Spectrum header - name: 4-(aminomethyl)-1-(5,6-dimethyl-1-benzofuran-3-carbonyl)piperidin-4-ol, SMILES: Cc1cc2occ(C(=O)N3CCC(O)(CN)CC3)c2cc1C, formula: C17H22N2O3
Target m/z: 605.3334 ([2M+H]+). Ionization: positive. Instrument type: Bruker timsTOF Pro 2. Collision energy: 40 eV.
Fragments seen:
strong (>30%): 173.0611 [C11H9O2+] 285.1617 [C17H21N2O2+] 303.1705 [C17H23N2O3+]
medium (5-30%): 96.0787 256.1344 [C16H18NO2+]
weak (<5%): 113.1093 [C6H13N2+]
